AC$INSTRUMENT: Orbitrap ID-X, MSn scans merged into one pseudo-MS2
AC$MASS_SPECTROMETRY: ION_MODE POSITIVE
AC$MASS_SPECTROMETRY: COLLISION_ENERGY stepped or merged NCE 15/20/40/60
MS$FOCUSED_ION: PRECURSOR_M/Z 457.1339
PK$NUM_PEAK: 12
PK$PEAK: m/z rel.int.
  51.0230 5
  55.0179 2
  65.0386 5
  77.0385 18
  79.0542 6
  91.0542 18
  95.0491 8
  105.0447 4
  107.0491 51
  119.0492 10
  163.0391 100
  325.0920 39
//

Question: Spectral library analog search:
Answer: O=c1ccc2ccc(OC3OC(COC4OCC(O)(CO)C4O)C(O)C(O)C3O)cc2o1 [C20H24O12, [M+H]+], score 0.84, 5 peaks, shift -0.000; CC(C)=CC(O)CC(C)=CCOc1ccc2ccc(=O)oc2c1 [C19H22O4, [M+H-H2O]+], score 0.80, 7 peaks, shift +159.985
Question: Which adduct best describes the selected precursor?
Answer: [M+H]+
Question: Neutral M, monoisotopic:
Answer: 456.1268
Question: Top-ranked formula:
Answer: C20H24O12
Question: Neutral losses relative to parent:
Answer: C5H8O4 (an anhydropentose) to 325.0920
Question: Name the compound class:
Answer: Coumarins and derivatives / Coumarin glycosides
Question: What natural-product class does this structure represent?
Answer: Shikimates and Phenylpropanoids / Coumarins
Question: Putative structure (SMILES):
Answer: OC1C(O)C(COC2OCC(O)C(O)C2O)OC(Oc2ccc3ccc(=O)oc3c2)C1O
